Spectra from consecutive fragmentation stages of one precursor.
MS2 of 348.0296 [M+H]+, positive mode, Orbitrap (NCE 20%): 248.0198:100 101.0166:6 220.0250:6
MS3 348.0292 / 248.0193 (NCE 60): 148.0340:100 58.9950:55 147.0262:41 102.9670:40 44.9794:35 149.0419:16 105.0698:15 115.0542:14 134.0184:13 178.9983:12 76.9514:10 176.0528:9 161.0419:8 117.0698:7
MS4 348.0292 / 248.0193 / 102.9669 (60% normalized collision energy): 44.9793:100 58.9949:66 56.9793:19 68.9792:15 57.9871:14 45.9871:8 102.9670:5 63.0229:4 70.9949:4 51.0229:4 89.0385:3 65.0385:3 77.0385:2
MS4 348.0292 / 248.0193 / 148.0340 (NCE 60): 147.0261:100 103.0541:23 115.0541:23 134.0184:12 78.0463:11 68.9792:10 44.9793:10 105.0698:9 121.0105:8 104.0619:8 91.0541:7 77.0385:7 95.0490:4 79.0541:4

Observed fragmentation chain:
C15H14N3OS3+, minus C3H4N2S gives C12H10NOS2+
- Determine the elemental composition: C15H13N3OS3
- Canonical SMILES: Cc1ccc(-c2csc(SCC(=O)Nc3nccs3)n2)cc1
